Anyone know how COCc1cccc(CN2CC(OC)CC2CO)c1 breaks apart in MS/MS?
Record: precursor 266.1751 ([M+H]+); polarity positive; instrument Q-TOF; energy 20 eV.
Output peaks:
Big peaks, 30-100%	266.176 [C15H24NO3+], 105.070 [C8H9+], 135.081 [C9H11O+]
Mid-size peaks, 5-30%	234.149 [C14H20NO2+], 130.087 [C6H12NO2+]
Small peaks, 0-5%	248.165 [C15H22NO2+], 114.092 [C6H12NO+]
